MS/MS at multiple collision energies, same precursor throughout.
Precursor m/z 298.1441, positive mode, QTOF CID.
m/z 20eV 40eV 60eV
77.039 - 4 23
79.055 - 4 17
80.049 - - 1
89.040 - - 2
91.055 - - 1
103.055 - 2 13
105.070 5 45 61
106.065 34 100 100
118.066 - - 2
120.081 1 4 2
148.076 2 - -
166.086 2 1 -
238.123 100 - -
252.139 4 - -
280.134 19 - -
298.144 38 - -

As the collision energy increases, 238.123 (C16H16NO+) gives way to 106.065 (C7H8N+) as the dominant ion.
Adduct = [M+H]+
Fragments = 280.134 C18H18NO2+, 238.123 C16H16NO+, 106.065 C7H8N+, 105.070 C8H9+, 103.055 C8H7+, 79.055 C6H7+, 77.039 C6H5+
Formula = C18H19NO3
Smiles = OC(=O)CCc1ccc(NC(=O)Cc2ccc(C)cc2)cc1
